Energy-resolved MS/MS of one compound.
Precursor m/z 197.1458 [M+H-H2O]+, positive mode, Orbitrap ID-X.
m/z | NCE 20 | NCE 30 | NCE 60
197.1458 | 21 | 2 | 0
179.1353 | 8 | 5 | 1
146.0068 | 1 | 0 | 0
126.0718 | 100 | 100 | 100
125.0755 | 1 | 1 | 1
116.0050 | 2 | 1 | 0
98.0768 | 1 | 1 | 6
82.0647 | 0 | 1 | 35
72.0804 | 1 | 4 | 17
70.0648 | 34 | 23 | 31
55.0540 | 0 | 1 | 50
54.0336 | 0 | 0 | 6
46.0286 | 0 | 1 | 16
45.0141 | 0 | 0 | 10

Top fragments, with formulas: 126.0718 C5H9BNO2+; 82.0647 C5H8N+; 72.0804 C4H10N+; 70.0648 C4H8N+; 55.0540 C4H7+. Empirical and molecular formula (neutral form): C9H19BN2O3. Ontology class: Organic acids and derivatives > Carboxylic acids and derivatives > Amino acids, peptides, and analogues. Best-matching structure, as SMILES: CC(C)C(N)C(=O)N1CCCC1B(O)O. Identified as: Talabostat.
